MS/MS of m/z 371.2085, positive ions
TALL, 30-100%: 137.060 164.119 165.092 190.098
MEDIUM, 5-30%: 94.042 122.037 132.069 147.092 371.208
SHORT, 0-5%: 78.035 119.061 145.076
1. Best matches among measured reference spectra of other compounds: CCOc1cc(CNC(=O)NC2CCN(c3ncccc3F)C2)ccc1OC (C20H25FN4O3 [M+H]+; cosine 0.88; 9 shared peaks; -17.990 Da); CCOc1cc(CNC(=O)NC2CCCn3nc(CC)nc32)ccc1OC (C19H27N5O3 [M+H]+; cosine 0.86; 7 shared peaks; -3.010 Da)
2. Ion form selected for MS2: [M+H]+
3. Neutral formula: C20H26N4O3
4. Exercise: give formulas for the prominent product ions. 190.098 C10H12N3O+, 165.092 C10H13O2+, 137.060 C8H9O2+
5. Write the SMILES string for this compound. CCOc1cc(CNC(=O)NC2CCN(c3ccccn3)C2)ccc1OC
6. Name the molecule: 1-[(3-ethoxy-4-methoxyphenyl)methyl]-3-[1-(pyridin-2-yl)pyrrolidin-3-yl]urea
7. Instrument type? Bruker timsTOF Pro 2
8. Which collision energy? stepped 20/40/60 eV
9. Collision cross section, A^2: 181.2
